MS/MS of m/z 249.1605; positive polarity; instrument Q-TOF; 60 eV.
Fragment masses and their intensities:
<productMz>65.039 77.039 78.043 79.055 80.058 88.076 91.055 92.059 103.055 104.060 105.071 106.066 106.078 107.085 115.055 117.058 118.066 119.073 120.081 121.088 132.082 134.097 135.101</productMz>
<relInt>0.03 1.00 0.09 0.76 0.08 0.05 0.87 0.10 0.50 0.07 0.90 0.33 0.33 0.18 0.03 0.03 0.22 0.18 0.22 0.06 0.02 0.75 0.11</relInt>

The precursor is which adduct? [M+H]+. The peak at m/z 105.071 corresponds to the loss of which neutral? C6H12N2O2. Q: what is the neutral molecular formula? C14H20N2O2. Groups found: amide; aniline nitrogen; benzene ring; morpholine. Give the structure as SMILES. Cc1ccc(NCC(=O)N2CCOCC2)cc1C.
